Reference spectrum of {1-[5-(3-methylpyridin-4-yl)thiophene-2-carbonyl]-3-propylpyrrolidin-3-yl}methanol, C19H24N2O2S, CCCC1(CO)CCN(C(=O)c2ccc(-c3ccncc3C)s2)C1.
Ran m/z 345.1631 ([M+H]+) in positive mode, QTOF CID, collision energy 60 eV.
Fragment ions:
{"msms": [[117.0579, 0.03], [118.0657, 0.37], [130.0656, 0.15], [143.0735, 0.03], [174.0379, 0.16], [175.0459, 0.40], [176.0534, 1.00], [189.0620, 0.06], [202.0326, 0.03], [204.0485, 0.05], [231.0593, 0.16], [245.0746, 0.04], [257.0752, 0.03], [285.1069, 0.55], [313.1377, 0.03], [345.1637, 0.04]]}
Ion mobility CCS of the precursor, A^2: 195.0
